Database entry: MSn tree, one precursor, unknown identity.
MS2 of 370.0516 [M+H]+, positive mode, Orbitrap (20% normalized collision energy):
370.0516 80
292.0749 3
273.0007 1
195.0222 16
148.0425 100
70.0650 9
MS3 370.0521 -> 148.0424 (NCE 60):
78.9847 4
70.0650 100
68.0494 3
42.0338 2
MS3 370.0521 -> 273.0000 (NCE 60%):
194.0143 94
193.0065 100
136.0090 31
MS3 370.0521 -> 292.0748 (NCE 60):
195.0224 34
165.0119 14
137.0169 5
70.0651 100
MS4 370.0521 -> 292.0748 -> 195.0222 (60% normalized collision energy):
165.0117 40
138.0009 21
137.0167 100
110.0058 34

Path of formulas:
C14H16N3O5S2+ -(C9H6N2O3S)-> C5H10NO2S+
C14H16N3O5S2+ -(CH2O2S)-> C13H14N3O3S+ -(C5H7NO)-> C8H7N2O2S+
Question: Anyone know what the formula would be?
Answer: C14H15N3O5S2
Question: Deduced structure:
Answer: CS(=O)(=O)N1CCCC1C(=O)Nc1nc2cc3c(cc2s1)OCO3
